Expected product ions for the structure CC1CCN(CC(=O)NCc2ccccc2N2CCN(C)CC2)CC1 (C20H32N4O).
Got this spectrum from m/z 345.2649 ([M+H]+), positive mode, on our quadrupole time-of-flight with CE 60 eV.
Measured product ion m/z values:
|peak|Mass|Intensity|
|---:|---:|---:|
|1|70.066|0.444|
|2|91.055|0.272|
|3|112.113|1.000|
|4|118.066|0.644|
|5|130.065|0.291|
|6|131.074|0.384|
|7|146.097|0.452|
|8|174.115|0.317|
